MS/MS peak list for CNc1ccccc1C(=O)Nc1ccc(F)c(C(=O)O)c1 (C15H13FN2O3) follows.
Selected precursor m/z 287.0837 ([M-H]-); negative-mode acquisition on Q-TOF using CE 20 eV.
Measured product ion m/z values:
Product m/z norm. int.  ion
===================================
136.0199    8           C7H3FNO-
243.0936    100         C14H12FN2O-
